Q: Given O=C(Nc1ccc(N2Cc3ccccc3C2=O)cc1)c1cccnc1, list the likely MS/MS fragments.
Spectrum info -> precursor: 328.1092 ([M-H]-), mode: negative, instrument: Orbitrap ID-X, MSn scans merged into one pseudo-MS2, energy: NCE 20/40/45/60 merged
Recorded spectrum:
peak 41.9983 8 <CNO->;
peak 92.0505 6 <C6H6N->;
peak 102.0349 3 <C7H4N->;
peak 118.0299 3 <C7H4NO->;
peak 221.0721 2 <C14H9N2O->;
peak 249.0669 48 <C15H9N2O2->;
peak 328.1083 100 <C20H14N3O2->
